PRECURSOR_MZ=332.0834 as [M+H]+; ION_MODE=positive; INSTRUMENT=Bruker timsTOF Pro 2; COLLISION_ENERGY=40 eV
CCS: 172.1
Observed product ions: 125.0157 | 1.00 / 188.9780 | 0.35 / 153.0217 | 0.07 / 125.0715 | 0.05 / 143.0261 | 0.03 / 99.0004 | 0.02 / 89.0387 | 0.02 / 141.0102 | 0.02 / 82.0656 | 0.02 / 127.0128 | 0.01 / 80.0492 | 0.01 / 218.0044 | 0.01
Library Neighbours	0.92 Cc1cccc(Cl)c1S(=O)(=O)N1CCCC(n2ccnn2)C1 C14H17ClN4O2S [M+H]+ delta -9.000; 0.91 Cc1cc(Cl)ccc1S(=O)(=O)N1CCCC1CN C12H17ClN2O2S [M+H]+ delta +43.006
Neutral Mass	331.0757
Formula	C13H18ClN3O3S
Precursor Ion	C13H19ClN3O3S+
Fragments	188.9780 C7H6ClO2S+; 125.0715 C6H9N2O+; 125.0157 C7H6Cl+
Diagnostic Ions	125.0157 = chlorobenzyl
Smiles	Cc1cc(Cl)ccc1S(=O)(=O)NCC1CCN(C(N)=O)C1
